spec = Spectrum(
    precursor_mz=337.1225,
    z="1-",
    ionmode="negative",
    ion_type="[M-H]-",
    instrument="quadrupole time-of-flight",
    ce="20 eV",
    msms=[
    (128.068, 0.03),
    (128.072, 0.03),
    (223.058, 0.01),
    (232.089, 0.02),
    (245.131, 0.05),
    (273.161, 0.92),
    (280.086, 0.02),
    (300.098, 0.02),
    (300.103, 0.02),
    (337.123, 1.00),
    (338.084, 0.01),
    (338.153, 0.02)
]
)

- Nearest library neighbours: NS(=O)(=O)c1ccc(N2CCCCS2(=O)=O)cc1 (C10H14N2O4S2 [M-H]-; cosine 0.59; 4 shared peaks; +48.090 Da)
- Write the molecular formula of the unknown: C16H22N2O4S
- Assign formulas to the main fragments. 128.072 C6H10NO2-
- Neutral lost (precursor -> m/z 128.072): C10H11NO2S
- Proposed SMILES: c12c(cccc1S(=O)(=O)NC)CN(C(=O)C1OCCC1C)CC2
